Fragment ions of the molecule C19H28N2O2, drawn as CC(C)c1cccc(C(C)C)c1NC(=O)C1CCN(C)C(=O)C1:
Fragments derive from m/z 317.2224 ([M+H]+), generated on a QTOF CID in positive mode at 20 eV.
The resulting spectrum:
317.223 | 100 C19H29N2O2+
299.212 | 5 C19H27N2O+
286.180 | 7 C18H24NO2+
275.176 | 30 C16H23N2O2+
178.159 | 5 C12H20N+
140.071 | 83 C7H10NO2+
112.076 | 6 C6H10NO+
CCS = 181.5
